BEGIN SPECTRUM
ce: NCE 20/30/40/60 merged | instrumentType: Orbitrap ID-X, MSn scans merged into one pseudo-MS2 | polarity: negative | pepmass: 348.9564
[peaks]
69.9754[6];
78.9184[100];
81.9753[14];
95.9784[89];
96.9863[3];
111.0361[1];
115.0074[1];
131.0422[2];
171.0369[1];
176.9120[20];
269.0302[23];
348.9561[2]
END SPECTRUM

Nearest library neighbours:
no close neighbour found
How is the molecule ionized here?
[M-H]-
Write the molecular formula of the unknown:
C10H9BrF2N4OS
Assign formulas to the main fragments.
269.0302 C10H7F2N4OS-, 176.9120 C3H2BrN2S-, 96.9863 C3HN2S-, 95.9784 C3N2S-, 81.9753 C3NS-, 78.9184 Br-
Structure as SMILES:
Cc1cc(C(F)F)nn1CC(=O)Nc1ncc(Br)s1
Name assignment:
N-(5-bromo-1,3-thiazol-2-yl)-2-[3-(difluoromethyl)-5-methyl-1H-pyrazol-1-yl]acetamide
